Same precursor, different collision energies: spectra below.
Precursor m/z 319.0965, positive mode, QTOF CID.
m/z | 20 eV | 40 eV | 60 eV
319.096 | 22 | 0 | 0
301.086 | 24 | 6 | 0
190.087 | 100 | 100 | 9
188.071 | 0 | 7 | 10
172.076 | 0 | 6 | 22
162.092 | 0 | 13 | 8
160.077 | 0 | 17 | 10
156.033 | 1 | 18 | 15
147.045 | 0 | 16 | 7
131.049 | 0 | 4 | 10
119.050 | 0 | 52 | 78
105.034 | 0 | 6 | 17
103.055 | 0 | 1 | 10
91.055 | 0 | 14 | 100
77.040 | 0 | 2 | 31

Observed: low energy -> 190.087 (C11H12NO2+) base peak; high energy -> 91.055 (C7H7+) base peak.
ADDUCT: [M+H]+
FRAGMENTS: 301.086 C15H14ClN4O+; 190.087 C11H12NO2+; 172.076 C11H10NO+; 162.092 C10H12NO+; 160.077 C10H10NO+; 156.033 C6H7ClN3+; 147.045 C9H7O2+; 119.050 C8H7O+
FORMULA: C15H15ClN4O2
SMILES: O=C1COc2ccccc2CN1CCNc1ncc(Cl)cn1
